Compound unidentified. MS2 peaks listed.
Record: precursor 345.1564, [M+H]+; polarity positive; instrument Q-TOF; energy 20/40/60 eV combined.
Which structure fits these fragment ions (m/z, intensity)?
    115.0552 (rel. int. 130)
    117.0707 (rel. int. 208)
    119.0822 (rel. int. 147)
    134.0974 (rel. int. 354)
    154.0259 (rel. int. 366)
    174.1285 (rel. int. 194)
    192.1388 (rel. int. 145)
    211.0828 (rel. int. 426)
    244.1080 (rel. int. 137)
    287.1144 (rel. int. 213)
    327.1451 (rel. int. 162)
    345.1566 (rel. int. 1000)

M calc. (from [M+H]+): 345.1564 - 1.0073 = 344.1491 Da
10 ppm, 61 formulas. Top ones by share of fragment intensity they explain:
C17H20N4O4 +1.9 ppm, 100%
C15H25N2O5P -2.9 ppm, 100%
C12H21ClN8O2 +4.4 ppm, 100%
C11H21N8O3P +4.9 ppm, 100%
C10H17FN10O3 +6.4 ppm, 100%
Tie-break: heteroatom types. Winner C17H20N4O4 (+1.9 ppm, RDBE 10); runner-up C15H25N2O5P needs more element kinds.
Sub-formulas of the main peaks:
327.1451 C17H19N4O3+, loss of water (H2O)
287.1144 C14H15N4O3+, loss of C3H6O
211.0828 C8H11N4O3+, loss of C9H10O
174.1285 C12H16N+, loss of C5H5N3O4
154.0259 C5H4N3O3+, loss of C12H17NO
134.0974 C9H12N+, loss of C8H9N3O4
117.0707 C9H9+, loss of C8H12N4O4
ID: Cc1ccccc1C1CN(C(=O)c2n[nH]c(C)c2[N+](=O)[O-])C(C)CO1  FORMULA: C17H20N4O4
